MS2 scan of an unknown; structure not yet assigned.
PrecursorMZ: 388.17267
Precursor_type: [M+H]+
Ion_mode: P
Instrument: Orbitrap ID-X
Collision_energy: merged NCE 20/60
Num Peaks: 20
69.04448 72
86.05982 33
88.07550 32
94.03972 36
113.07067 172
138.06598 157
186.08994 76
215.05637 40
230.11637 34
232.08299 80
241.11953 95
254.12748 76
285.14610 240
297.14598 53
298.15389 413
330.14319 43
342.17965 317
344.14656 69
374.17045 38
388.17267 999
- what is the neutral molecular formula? C17H21N7O4
- SMILES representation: O=[N+]([O-])c1ccc(Nc2nc(N3CCOCC3)nc(N3CCOCC3)n2)cc1
